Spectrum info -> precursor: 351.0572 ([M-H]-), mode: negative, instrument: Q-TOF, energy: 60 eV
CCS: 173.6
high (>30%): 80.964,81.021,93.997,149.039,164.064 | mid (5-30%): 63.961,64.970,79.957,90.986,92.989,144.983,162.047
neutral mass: 352.0642
formula: C14H13FN4O4S
fragments: 164.064 C8H7FN3-; 162.047 C8H5FN3-; 93.997 CH4NO2S-; 64.970 HO2S-; 63.961 O2S-
groups: amide, sulfonamide, benzene ring, furan, imidazole, aryl fluoride
smiles: CNS(=O)(=O)c1ccc(C(=O)Nc2nc3cc(F)ccc3n2C)o1
